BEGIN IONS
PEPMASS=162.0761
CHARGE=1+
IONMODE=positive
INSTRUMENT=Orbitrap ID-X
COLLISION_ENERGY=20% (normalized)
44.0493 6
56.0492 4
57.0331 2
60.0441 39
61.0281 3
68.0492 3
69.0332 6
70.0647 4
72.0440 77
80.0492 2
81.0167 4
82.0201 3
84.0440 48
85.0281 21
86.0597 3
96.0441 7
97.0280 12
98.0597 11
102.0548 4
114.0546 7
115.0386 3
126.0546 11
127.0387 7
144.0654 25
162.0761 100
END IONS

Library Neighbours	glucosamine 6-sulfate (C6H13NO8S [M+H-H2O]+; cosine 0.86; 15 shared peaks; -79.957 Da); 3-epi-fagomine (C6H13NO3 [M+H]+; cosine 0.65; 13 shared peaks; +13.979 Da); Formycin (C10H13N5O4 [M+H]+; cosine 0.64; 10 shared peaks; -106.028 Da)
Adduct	[M+H-H2O]+
Formula	C6H13NO5
Fragments	144.0654 C6H10NO3+; 85.0281 C4H5O2+; 84.0440 C4H6NO+; 72.0440 C3H6NO+; 60.0441 C2H6NO+
Name	2-Amino-2-deoxymannose
Smiles	NC(C=O)C(O)C(O)C(O)CO
